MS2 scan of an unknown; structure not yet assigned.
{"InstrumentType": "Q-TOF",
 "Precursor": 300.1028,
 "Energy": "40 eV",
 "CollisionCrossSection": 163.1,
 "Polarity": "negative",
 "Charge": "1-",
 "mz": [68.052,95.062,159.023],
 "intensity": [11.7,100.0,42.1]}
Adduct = [M-H]-
Formula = C12H19N3O4S
Smiles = Cc1cnn(C)c1S(=O)(=O)N1CCCC(C)C1C(=O)O
